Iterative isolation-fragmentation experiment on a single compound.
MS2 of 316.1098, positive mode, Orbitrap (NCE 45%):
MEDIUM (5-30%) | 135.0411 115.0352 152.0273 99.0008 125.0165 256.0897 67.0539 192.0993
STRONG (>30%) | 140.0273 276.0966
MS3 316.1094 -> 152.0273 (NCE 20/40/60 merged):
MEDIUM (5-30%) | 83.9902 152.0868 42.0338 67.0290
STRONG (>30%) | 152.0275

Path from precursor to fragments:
C14H17F3N3S+ -(C8H11F3)-> C6H6N3S+
What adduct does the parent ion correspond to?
[M+H]+
Assigned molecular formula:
C14H16F3N3S
Please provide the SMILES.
C1(C(F)(F)F)CCN(c2snc(C)c2C#N)CC12CCC2
